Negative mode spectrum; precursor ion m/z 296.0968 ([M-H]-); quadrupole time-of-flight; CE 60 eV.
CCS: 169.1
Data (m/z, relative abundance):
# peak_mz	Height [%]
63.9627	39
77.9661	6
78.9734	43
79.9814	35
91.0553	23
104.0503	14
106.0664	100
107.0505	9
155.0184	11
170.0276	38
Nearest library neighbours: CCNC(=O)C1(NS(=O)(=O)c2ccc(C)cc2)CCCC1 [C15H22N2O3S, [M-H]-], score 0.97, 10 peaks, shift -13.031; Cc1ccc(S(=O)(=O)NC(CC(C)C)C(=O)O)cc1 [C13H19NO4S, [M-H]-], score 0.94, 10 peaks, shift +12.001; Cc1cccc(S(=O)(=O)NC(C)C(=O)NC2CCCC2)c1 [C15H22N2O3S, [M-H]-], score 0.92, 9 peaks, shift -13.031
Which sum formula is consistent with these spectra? C14H19NO4S
Formula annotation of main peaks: 170.0276 C7H8NO2S-, 106.0664 C7H8N-, 79.9814 H2NO2S-, 78.9734 HNO2S-, 63.9627 O2S-
Predicted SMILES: Cc1ccc(S(=O)(=O)NC2(C(=O)O)CCCCC2)cc1
